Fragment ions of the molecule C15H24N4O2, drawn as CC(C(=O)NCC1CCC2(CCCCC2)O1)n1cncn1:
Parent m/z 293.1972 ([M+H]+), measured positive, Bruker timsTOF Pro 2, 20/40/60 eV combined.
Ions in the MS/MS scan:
strong (>30%): 293.197 [C15H25N4O2+] 135.117 [C10H15+] 275.187 [C15H23N4O+] 93.070 [C7H9+]
medium (5-30%): 79.054 [C6H7+] 141.078 [C5H9N4O+] 77.039 [C6H5+] 107.086 [C8H11+] 91.054 [C7H7+] 67.054 [C5H7+] 96.056 [C4H6N3+] 81.070 [C6H9+] 95.086 [C7H11+] 153.078 [C6H9N4O+] 179.093 [C8H11N4O+] 70.040 [C2H4N3+]
CCS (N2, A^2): 180.2
